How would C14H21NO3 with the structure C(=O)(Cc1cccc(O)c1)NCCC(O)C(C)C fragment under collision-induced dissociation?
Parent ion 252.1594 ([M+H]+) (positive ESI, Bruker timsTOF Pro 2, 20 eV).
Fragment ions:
83.0863/0.28 = C6H11+
100.1127/0.44 = C6H14N+
107.0498/0.38 = C7H7O+
135.0448/0.08 = C8H7O2+
136.0767/0.08 = C8H10NO+
152.0710/0.26 = C8H10NO2+
164.0710/0.13 = C9H10NO2+
234.1497/1.00 = C14H20NO2+
252.1611/0.02 = C14H22NO3+
